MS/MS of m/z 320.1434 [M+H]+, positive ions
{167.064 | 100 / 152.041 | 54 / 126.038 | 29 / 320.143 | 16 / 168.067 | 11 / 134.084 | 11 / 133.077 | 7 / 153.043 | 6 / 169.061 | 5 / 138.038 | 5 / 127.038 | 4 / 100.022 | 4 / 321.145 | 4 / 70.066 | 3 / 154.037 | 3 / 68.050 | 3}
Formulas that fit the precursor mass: C11H24F3N3S2 (-0.8 ppm), C16H21N3O2S (+2.1 ppm), C13H25N3O2S2 (-8.4 ppm); 43 CHNOPSFCl formulas within 10 ppm. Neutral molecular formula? C16H21N3O2S. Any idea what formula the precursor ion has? C16H22N3O2S+. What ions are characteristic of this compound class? 70.066 = pyrrolinium (proline/pyrrolidine immonium). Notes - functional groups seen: imide; thiazole. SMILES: n1c(CN2C(=O)CC3(CCCC3)C2=O)csc1N(C)C1CC1. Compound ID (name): 2-({2-[cyclopropyl(methyl)amino]-1,3-thiazol-4-yl}methyl)-2-azaspiro[4.4]nonane-1,3-dione. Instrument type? Bruker timsTOF Pro 2. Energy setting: 40 eV. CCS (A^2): 174.6.
